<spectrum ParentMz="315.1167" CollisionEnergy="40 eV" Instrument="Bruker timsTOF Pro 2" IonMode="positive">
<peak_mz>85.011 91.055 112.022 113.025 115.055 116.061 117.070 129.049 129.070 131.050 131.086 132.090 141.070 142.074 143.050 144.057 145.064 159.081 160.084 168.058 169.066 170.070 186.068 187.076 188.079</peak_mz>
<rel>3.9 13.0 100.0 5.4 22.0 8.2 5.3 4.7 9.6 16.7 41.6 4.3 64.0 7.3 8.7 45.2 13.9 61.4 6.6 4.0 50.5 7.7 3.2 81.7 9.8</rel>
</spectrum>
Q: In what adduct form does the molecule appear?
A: [M+H]+
Q: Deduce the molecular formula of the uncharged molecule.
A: C17H18N2O2S
Q: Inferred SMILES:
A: Cc1cnc(CNC(=O)C2CC23CCOc2ccccc23)s1
Q: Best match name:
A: N-[(5-methyl-1,3-thiazol-2-yl)methyl]-2,3-dihydrospiro[1-benzopyran-4,1'-cyclopropane]-3'-carboxamide
